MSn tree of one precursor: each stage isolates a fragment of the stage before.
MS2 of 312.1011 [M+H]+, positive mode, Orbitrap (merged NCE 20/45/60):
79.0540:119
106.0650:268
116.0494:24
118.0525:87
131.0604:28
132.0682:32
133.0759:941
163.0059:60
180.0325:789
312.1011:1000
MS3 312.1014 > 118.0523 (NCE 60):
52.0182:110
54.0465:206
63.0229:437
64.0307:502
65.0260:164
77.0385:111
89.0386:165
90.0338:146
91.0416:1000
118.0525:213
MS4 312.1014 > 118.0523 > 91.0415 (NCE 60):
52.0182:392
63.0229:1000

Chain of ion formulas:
C16H15ClN5+ -(C9H9ClN3)-> C7H6N2+ -(CHN)-> C6H5N+
Which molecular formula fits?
C16H14ClN5
Suggested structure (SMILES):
Clc1ccc2ncnc(N3C4CCC3c3cn[nH]c3C4)c2c1
